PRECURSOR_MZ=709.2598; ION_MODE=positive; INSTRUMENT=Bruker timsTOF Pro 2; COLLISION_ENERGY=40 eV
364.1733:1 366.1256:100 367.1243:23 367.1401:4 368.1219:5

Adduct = [2M+Na]+
Formula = C18H21N3O2S
